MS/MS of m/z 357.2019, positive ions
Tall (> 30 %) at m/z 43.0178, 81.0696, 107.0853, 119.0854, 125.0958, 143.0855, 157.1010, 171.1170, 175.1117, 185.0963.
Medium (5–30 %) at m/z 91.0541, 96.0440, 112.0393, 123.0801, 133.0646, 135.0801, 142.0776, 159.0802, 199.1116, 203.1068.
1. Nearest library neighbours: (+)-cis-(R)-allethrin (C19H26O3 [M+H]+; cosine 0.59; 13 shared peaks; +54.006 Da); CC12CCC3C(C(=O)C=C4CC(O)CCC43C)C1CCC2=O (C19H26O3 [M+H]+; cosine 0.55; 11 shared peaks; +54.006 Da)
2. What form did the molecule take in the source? [M+NH4]+
3. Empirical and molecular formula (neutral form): C17H25NO6
4. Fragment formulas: 175.1117 C12H15O+; 125.0958 C8H13O+; 107.0853 C8H11+; 81.0696 C6H9+; 43.0178 C2H3O+
5. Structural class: Organoheterocyclic compounds > Piperidines > Piperidinones
6. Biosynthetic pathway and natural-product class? Alkaloids; Lysine alkaloids
7. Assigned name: Acetoxycycloheximide
8. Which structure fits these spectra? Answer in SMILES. CC(=O)OC1(C)CC(C)C(=O)C(C(O)CC2CC(=O)NC(=O)C2)C1
9. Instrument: Orbitrap ID-X
10. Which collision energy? 60% (normalized)
